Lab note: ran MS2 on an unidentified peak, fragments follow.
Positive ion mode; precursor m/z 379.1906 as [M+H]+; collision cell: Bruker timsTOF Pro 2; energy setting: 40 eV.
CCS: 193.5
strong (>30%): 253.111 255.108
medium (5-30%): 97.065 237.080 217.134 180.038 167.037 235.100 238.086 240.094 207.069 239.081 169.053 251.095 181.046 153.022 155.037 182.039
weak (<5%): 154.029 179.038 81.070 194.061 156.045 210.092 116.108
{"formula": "C19H27ClN4O2", "smiles": "C(Nc1cc(Cl)ccc1N1CCC(CO)CC1)c1noc(C(C)(C)C)n1"}
